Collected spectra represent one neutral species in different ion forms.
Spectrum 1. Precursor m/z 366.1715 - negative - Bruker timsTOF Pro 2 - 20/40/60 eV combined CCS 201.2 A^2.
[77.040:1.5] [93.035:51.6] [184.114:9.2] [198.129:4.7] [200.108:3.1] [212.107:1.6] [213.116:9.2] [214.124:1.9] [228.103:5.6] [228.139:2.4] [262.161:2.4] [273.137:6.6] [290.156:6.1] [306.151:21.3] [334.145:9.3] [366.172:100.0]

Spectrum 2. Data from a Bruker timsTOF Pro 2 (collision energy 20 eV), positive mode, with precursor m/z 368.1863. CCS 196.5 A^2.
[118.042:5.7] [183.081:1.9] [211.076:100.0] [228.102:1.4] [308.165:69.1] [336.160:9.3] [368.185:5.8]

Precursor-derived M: 367.1788 from 366.1715 as [M-H]-, 367.1790 from 368.1863 as [M+H]+.
Formula	C22H25NO4
Fragments	from the [M+H]+ precursor, 336.160 C21H22NO3+; 308.165 C20H22NO2+; 211.076 C14H11O2+; 118.042 C8H6O+
Smiles	COC(=O)C1(NC(=O)c2ccc(COc3ccccc3)cc2)CCCCC1
